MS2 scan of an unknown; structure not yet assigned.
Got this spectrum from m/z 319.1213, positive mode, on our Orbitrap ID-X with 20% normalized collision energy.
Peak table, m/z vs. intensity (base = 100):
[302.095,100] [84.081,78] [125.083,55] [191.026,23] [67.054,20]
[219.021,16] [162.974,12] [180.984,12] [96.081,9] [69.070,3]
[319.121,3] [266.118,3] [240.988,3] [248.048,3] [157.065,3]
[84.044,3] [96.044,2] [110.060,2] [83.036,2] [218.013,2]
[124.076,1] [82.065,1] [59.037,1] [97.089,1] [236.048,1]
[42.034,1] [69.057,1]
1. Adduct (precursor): [M+H]+
2. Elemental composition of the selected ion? C17H20ClN2O2+
3. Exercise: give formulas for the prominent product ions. 302.095 C17H17ClNO2+, 219.021 C12H8ClO2+, 191.026 C11H8ClO+, 125.083 C7H11NO+, 96.081 C6H10N+, 84.081 C5H10N+, 69.070 C5H9+, 67.054 C5H7+
4. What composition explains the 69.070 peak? C5H9+
5. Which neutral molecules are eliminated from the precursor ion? H3N (ammonia) to 302.095
6. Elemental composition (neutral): C17H19ClN2O2
7. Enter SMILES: NC(CNC(=O)COc1ccc(Cl)c2ccccc12)C1CC1
